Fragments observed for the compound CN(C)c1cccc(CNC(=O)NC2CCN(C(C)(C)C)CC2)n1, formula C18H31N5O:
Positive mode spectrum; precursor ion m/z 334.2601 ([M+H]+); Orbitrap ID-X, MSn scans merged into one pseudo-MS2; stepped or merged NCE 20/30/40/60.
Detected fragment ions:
334.2599 <12> [C18H32N5O+]
183.1492 <100> [C10H19N2O+]
178.0976 <25> [C9H12N3O+]
152.1181 <36> [C8H14N3+]
135.0917 <27> [C8H11N2+]
127.0865 <57> [C6H11N2O+]
106.0651 <10> [C7H8N+]
94.0651 <9> [C6H8N+]
84.0807 <39> [C5H10N+]
57.0698 <17> [C4H9+]
56.0494 <15> [C3H6N+]
55.0542 <9> [C4H7+]
